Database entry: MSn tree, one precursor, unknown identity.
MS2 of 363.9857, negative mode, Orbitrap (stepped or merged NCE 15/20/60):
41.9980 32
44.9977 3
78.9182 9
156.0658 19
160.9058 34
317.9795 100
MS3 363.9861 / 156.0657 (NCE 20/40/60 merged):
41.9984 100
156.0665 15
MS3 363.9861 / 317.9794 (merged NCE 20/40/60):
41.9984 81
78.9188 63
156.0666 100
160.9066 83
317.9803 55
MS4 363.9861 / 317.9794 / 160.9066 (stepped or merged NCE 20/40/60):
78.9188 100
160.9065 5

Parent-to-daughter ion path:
C12H15BrNO5S-, minus C5H5BrO2S gives C7H10NO3-
C12H15BrNO5S-, minus CH2O2 gives C11H13BrNO3S-, minus C7H11NO3 gives C4H2BrS-
1. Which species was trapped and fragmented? [M+HCOO]-
2. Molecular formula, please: C11H14BrNO3S
3. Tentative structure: C(NC(=O)c1cc(Br)cs1)C1(O)CCOCC1
